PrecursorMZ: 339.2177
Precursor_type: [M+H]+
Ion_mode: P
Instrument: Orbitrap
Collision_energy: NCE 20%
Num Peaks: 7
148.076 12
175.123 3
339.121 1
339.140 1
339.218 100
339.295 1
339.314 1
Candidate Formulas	C20H26N4O (-0.7 ppm), C17H35FOS2 (-2.7 ppm), C17H32F2O2S (+3.9 ppm), C17H27FN4O2 (-4.1 ppm); 12 CHNOPSFCl formulas within 5 ppm
Formula	C20H26N4O
Precursor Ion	C20H27N4O+
Smiles	CN(C)c1cccc(C(=O)NCC2CCN(c3ccccn3)CC2)c1
